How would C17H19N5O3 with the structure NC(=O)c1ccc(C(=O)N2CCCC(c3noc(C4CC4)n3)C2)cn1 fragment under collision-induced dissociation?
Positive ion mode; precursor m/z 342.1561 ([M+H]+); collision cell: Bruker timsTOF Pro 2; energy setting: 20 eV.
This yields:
mz,intensity,formula
149.0351,4,C7H5N2O2+
274.1305,100,C13H16N5O2+
297.1349,13,C16H17N4O2+
325.1302,7,C17H17N4O3+
342.1566,74,C17H20N5O3+
CCS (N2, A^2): 186.2
